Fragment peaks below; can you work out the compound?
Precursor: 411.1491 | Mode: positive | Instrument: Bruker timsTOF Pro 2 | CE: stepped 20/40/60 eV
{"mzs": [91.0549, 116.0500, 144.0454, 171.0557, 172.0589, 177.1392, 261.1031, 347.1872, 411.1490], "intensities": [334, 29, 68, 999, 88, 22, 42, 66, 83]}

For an [M+H]+ ion, the uncharged species has mass 411.1491 - 1.0073 = 410.1418 Da.
How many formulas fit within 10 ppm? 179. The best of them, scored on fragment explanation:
C14H28ClN6O2PS -0.6 ppm, 100%
C13H24ClFN8O2S +0.7 ppm, 100%
C12H24FN8O3PS +1.1 ppm, 100%
C21H22N4O3S +1.4 ppm, 100%
C18H23FN4O4S -1.4 ppm, 100%
Tie-break: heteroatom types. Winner C21H22N4O3S (+1.4 ppm, RDBE 13); runner-up C18H23FN4O4S needs more element kinds.
Identify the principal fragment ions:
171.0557 C10H7N2O+, loss of C11H16N2O2S
91.0549 C7H7+, loss of C14H16N4O3S; benzyl/tropylium
Cleaved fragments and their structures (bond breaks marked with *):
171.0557 *C(=O)c1c[nH]nc1-c1ccccc1
91.0549 *Cc1ccccc1
Our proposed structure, n1[nH]cc(C(=O)N2CCN(S(=O)(=O)Cc3ccccc3)CC2)c1-c1ccccc1, matches the formula C21H22N4O3S.
